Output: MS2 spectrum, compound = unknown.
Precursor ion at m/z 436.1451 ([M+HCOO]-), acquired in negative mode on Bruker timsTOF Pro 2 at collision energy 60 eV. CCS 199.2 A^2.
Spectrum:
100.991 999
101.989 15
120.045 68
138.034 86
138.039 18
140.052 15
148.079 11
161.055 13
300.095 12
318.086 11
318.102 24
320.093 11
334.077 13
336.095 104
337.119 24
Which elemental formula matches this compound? C17H24ClF2N3O3
Structure, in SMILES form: COC1(C(=O)NC2CC(Cn3cc(Cl)cn3)CC2O)CCC(F)(F)CC1
